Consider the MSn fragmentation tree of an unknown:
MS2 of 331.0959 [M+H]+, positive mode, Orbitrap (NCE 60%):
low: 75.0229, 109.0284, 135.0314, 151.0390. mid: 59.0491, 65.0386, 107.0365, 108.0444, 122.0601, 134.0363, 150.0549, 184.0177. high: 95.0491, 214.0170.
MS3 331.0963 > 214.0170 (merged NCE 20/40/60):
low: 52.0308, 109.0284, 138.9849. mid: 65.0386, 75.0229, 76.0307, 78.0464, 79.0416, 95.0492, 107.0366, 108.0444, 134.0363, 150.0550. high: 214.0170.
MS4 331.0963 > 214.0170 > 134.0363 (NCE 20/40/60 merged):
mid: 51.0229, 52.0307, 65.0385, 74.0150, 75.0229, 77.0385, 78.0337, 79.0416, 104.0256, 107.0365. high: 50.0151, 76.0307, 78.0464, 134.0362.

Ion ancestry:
C13H19N2O6S+ -(C5H11NO2)-> C8H8NO4S+ -(H2NO2S)-> C8H6O2+
FORMULA	C13H18N2O6S
SMILES	COc1ccc(S(=O)(=O)NC(C)(C)CC(=O)O)cc1C(N)=O
